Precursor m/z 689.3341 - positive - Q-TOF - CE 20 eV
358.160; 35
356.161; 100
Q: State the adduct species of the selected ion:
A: [2M+Na]+
Q: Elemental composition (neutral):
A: C17H24ClN5
Q: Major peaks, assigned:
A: 356.161 C17H24ClN5Na+
